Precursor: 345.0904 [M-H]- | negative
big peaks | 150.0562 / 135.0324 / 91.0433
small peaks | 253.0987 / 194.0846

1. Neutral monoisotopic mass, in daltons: 346.0987
2. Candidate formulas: C17H18N2O4S (-3.0 ppm), C25H14O2 (-4.9 ppm), C18H16F2N2OS (+7.3 ppm), C12H18N4O6S (+8.6 ppm); 94 CHNOPSFCl formulas within 10 ppm
3. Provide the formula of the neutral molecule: C17H18N2O4S
4. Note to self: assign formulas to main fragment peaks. 135.0324 C7H5NO2-; 91.0433 C6H5N-
5. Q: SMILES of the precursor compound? c1(C2(NS(=O)(=O)c3ccc(C(=O)OC)nc3)CCC2)ccccc1
6. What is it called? methyl 5-[(1-phenylcyclobutyl)sulfamoyl]pyridine-2-carboxylate
7. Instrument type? Bruker timsTOF Pro 2
8. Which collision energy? 40 eV
9. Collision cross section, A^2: 177.4
